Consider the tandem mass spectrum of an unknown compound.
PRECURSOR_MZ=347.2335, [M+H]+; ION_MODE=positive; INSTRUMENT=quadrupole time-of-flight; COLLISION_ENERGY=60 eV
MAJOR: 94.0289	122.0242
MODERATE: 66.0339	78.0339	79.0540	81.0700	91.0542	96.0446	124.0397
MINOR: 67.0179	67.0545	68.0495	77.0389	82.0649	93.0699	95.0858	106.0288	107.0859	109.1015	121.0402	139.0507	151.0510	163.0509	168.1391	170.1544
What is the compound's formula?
C20H30N2O3
Structure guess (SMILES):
CCC(C)Oc1cc(C(=O)N2CCC(C3CCOCC3)CC2)ccn1
Name:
2-(butan-2-yloxy)-4-[4-(oxan-4-yl)piperidine-1-carbonyl]pyridine
